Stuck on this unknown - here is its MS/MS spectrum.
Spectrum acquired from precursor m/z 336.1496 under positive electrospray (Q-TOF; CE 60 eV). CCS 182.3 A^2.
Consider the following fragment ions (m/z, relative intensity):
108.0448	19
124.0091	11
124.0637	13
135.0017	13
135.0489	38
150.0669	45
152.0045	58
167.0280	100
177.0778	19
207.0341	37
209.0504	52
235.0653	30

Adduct [M+H]+ -> M = 336.1496 - 1.0073 = 335.1423 Da
Filtering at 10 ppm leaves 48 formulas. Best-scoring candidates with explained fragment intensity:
C15H21N5O2S +2.2 ppm, 100%
C13H26N3O3PS -2.8 ppm, 97%
C10H22ClN9S +4.7 ppm, 88%
C15H21N5O2S (+2.2 ppm, RDBE 8) gives the best fit to the product ions.
MS2 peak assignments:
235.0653 C10H11N4OS+, loss of C5H11NO
209.0504 C8H9N4OS+, loss of C7H13NO
207.0341 C8H7N4OS+, loss of C7H15NO
177.0778 C8H9N4O+, loss of C7H13NOS
108.0448 C6H6NO+, loss of C9H16N4OS
These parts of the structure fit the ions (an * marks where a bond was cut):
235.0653 *C(C)Sc1nncn1-c1ccc(OC)nc1
209.0504 *Sc1nncn1-c1ccc(OC)nc1
207.0341 *Sc1nncn1-c1ccc(OC)nc1
177.0778 *c1nncn1-c1ccc(OC)nc1
The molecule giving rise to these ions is COc1ccc(-n2cnnc2SC(C)C(=O)NC(C)(C)C)cn1 (C15H21N5O2S).
Some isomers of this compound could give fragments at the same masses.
